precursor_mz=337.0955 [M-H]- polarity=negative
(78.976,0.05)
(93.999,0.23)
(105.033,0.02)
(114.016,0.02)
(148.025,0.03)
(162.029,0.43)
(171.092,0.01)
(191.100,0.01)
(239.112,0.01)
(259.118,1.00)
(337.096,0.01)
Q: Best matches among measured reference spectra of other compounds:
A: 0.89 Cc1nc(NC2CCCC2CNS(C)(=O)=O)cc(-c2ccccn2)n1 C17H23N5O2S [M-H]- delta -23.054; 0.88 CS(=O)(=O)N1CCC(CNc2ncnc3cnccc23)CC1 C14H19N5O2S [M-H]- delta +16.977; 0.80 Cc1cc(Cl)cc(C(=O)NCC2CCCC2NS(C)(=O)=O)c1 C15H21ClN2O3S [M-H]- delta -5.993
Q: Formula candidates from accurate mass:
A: C12H17F3N4O2S (+1.0 ppm), C17H20ClFN2S (+2.4 ppm), C14H18ClF3N2O2 (+5.6 ppm), C14H16ClFN6O (-9.0 ppm); 83 CHNOPSFCl formulas within 10 ppm
Q: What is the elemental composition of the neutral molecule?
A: C12H17F3N4O2S
Q: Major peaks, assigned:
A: 259.118 C11H14F3N4-; 162.029 C5H3F3N3-
Q: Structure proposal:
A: CS(=O)(=O)NC1CCCC1CNc1ccc(C(F)(F)F)nn1
Q: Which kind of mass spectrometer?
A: Bruker timsTOF Pro 2
Q: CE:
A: 40 eV
Q: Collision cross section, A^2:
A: 172.4
